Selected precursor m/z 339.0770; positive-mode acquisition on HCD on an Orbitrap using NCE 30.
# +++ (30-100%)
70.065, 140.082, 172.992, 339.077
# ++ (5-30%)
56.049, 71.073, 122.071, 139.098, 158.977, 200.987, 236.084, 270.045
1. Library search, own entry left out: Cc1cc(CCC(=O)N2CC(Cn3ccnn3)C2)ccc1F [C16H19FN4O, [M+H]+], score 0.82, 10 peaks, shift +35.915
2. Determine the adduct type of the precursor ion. [M+H]+
3. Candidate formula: C15H16Cl2N4O
4. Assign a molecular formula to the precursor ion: C15H17Cl2N4O+
5. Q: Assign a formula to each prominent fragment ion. 270.045 C13H14Cl2NO+, 200.987 C9H7Cl2O+, 172.992 C8H7Cl2+, 139.098 C6H11N4+, 70.065 C4H8N+
6. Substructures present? amide, benzene ring, aryl chloride
7. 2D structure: O=C(CCc1c(Cl)cccc1Cl)N1CC(Cn2ccnn2)C1
